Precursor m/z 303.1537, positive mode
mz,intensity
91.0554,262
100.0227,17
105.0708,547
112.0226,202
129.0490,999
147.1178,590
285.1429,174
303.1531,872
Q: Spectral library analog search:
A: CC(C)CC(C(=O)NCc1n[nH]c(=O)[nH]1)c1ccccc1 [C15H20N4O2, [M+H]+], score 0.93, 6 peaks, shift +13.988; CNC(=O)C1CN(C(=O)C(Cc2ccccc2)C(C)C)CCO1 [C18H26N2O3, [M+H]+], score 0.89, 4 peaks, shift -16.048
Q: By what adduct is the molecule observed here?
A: [M+H]+
Q: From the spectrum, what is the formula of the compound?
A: C17H22N2OS
Q: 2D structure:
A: CCC(C)C(C(=O)NCCc1cscn1)c1ccccc1
Q: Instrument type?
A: Bruker timsTOF Pro 2
Q: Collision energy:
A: 20 eV
Q: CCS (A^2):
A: 174.7
